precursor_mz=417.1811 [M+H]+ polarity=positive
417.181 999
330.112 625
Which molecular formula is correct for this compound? C25H24N2O4
Give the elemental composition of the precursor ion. C25H25N2O4+
Parent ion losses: C4H9NO (morpholine) to 330.112
Molecular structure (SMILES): O=C(COc1ccc(-c2ccccc2)cc1)Nc1ccc(C(=O)N2CCOCC2)cc1
Which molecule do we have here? 2-(biphenyl-4-yloxy)-N-[4-(morpholin-4-ylcarbonyl)phenyl]acetamide
Which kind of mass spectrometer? Orbitrap ID-X
Collision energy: NCE 20
